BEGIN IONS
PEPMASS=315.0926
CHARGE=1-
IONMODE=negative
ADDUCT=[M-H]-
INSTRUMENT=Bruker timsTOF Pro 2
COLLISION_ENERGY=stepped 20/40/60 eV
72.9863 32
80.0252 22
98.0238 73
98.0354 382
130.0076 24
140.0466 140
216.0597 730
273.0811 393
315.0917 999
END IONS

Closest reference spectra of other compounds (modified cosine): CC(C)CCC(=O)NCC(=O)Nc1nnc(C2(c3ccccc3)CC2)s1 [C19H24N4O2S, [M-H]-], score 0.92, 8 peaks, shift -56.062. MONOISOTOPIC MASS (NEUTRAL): 316.0994. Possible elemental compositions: C15H16N4O2S (+1.5 ppm), C13H18FN2O4P (+3.3 ppm), C13H21N2O3PS (-3.7 ppm), C9H18F2N4O4S (-5.7 ppm), C11H16N4O7 (-6.4 ppm); 60 CHNOPSFCl formulas within 10 ppm. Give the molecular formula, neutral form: C15H16N4O2S. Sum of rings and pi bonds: 10. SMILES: CC(=O)NCC(=O)Nc1nnc(C2(c3ccccc3)CC2)s1.
